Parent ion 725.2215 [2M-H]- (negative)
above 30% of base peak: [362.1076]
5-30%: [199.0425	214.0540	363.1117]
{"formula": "C18H21NO5S", "precursor_ion": "C36H41N2O10S2-", "fragments": "362.1076 C18H20NO5S-, 214.0540 C9H12NO3S-, 199.0425 C9H11O3S-", "groups": "carboxylic acid; methoxy; sulfonamide; benzene ring", "smiles": "c1(S(=O)(=O)NC(Cc2ccccc2)C(=O)O)cc(C)c(OC)cc1C", "name": "(2S)-2-(4-methoxy-2,5-dimethylbenzenesulfonamido)-3-phenylpropanoic acid", "instrument": "Bruker timsTOF Pro 2", "collision_energy": "40 eV", "ccs": "253.8"}
